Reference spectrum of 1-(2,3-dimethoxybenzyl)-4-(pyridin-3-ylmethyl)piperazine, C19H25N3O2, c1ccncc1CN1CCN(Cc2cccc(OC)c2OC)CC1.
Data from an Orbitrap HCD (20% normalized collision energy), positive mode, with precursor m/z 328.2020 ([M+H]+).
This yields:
136.0516 152, 151.0750 909 <C9H11O2+>, 176.1180 48 <C10H14N3+>, 244.1326 96, 328.2012 999 <C19H26N3O2+>
